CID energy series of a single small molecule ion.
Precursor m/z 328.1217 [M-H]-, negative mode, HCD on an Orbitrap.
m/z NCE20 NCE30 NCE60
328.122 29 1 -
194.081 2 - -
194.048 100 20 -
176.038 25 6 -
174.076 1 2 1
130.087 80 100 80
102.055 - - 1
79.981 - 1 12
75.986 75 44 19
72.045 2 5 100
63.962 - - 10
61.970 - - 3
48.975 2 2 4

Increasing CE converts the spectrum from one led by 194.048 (C6H12NO4S-) to one led by 72.045 (C3H6NO-).
- Chemical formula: C15H23NO5S
- Structural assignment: COc1ccc(CCS(=O)(=O)NCC2(O)CCOCC2)cc1
